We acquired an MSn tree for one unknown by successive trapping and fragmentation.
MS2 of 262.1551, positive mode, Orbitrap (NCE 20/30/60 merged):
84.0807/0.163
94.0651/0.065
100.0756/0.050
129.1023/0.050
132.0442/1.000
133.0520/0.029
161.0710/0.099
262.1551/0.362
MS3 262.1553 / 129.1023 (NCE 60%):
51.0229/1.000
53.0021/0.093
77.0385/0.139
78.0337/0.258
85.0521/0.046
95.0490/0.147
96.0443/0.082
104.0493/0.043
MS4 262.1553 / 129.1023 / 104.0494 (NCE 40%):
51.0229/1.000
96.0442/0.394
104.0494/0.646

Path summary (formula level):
C14H20N3O2+, minus C8H7NO gives C6H13N2O+
- What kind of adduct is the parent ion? [M+H]+
- Assigned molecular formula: C14H19N3O2
- What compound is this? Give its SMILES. C1(O)(CNCc2cc3cnccc3o2)CCN(C)C1
